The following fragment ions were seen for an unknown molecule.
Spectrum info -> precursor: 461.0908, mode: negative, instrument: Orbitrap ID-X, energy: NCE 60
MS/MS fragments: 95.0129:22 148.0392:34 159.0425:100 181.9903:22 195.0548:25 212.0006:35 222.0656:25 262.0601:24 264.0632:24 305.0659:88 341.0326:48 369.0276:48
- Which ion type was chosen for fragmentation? [M-H]-
- Exact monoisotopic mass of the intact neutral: 462.0998
- Formula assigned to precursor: C23H17N4O5S-
- Empirical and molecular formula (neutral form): C23H18N4O5S
- Groups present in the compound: lactam, aniline nitrogen, sulfonamide, benzene ring, pyrimidine
- Assigned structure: O=C1COc2ccc(S(=O)(=O)Nc3ccc4ncn(Cc5ccccc5)c(=O)c4c3)cc2N1
- Can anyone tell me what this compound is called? N-(3-benzyl-4-oxo-3,4-dihydroquinazolin-6-yl)-3-oxo-3,4-dihydro-2H-1,4-benzoxazine-6-sulfonamide
